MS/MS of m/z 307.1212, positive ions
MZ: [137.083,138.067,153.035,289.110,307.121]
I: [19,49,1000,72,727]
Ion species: [M+H]+
Which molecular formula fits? C14H15FN4O3
Write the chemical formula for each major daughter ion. 289.110 C14H14FN4O2+; 153.035 C8H6FO2+; 138.067 C6H8N3O+
Structure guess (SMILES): COc1ccc(F)cc1C(=O)NC1CCOC1c1ncn[nH]1
Compound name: 5-fluoro-2-methoxy-N-[(2R,3S)-2-(1H-1,2,4-triazol-5-yl)oxolan-3-yl]benzamide
Instrument: Bruker timsTOF Pro 2
Energy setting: 20 eV
Collision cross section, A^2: 166.3
